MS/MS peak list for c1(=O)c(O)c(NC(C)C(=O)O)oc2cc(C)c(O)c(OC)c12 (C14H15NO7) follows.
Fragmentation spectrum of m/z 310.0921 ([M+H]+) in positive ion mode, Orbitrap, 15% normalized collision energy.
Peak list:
HIGH (30-100%): 221.0448 [C11H9O5+]
MID (5-30%): 44.0495 [C2H6N+]; 264.0868 [C13H14NO5+]; 310.0925 [C14H16NO7+]
LOW (0-5%): 292.0822 [C14H14NO6+]
